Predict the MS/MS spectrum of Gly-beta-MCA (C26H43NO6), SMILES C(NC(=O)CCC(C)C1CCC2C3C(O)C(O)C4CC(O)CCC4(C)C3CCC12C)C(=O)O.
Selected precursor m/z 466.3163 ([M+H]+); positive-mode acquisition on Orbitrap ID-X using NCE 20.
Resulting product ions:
76.039 100
337.253 25
412.287 25
430.296 40
